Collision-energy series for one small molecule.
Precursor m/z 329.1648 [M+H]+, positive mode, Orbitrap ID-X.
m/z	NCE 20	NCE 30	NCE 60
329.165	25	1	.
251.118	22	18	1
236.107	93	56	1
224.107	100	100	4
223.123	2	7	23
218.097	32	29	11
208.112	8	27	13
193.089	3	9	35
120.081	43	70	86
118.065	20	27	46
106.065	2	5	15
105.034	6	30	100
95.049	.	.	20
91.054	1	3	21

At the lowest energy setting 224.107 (C15H14NO+) is the base peak; at the highest, 105.034 (C7H5O+) is.
Q: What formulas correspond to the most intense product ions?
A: 251.118 C16H15N2O+, 236.107 C16H14NO+, 224.107 C15H14NO+, 223.123 C15H15N2+, 218.097 C16H12N+, 208.112 C15H14N+, 193.089 C14H11N+, 120.081 C8H10N+
Q: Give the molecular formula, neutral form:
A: C22H20N2O
Q: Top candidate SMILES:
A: O=C(c1ccccc1)C1N(c2ccccc2)CCN1c1ccccc1
